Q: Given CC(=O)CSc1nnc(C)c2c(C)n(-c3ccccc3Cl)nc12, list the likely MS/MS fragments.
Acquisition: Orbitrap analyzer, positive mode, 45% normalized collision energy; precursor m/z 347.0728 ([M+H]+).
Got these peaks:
Peak: 305.063 / 100 <C14H14ClN4S+> | Peak: 259.075 / 52 <C13H12ClN4+> | Peak: 272.083 / 32 | Peak: 271.075 / 29 | Peak: 347.073 / 27 <C16H16ClN4OS+> | Peak: 255.070 / 16 <C13H11N4S+> | Peak: 304.055 / 13 | Peak: 242.048 / 10 <C13H9ClN3+> | Peak: 290.039 / 7 | Peak: 177.036 / 6 |
Peak: 291.047 / 6 <C13H12ClN4S+> | Peak: 299.070 / 5 | Peak: 43.018 / 3 <C2H3O+> | Peak: 218.048 / 3 | Peak: 89.006 / 3 <C3H5OS+> | Peak: 125.015 / 3 <C7H6Cl+>
